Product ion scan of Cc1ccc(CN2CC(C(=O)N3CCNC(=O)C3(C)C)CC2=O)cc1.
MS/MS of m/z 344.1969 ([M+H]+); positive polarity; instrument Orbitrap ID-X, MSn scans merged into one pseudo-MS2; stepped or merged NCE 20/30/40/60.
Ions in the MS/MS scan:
# mz,Relative
105.070,1.000
103.054,0.072
95.049,0.147
79.054,0.125
77.038,0.063
53.039,0.028
51.023,0.101
